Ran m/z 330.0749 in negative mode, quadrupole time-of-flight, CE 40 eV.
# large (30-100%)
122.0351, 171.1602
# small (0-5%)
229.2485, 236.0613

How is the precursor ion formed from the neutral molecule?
[M-H]-
Empirical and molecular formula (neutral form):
C10H16F3N3O4S
Deduced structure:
CC(C(=O)N(C)C)S(=O)(=O)N1CC(=O)N(CC(F)(F)F)C1
